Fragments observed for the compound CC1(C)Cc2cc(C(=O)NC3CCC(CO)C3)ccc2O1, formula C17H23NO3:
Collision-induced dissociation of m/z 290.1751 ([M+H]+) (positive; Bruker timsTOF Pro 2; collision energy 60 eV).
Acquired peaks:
77.0386: 431 C6H5+, 79.0542: 214 C6H7+, 81.0702: 107 C6H9+, 91.0546: 999 C7H7+, 93.0699: 82, 103.0546: 162 C8H7+, 104.0620: 158 C8H8+, 105.0339: 149 C7H5O+, 107.0495: 326 C7H7O+, 115.0546: 127 C9H7+, 117.0703: 242 C9H9+, 119.0860: 176 C9H11+, 128.0626: 95 C10H8+, 131.0493: 141 C9H7O+, 132.0571: 221 C9H8O+, 133.0289: 703 C8H5O2+, 147.0810: 94 C10H11O+, 175.0760: 732 C11H11O2+
Collision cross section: 175.0
